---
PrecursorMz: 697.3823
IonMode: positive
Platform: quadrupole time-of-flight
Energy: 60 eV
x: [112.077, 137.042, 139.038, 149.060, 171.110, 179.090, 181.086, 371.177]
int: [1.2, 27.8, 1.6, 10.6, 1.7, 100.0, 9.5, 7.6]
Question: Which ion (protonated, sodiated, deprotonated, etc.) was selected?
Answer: [2M+H]+
Question: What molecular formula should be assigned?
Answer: C19H28N2O2S
Question: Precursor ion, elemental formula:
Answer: C38H57N4O4S2+
Question: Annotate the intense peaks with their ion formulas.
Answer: 179.090 C11H15S+, 137.042 C8H9S+
Question: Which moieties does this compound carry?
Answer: amide; thioether; benzene ring; piperidine
Question: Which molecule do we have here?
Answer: 1-acetyl-N-{1-[4-(propan-2-ylsulfanyl)phenyl]ethyl}piperidine-4-carboxamide
Question: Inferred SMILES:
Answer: CC(=O)N1CCC(C(=O)NC(C)c2ccc(SC(C)C)cc2)CC1
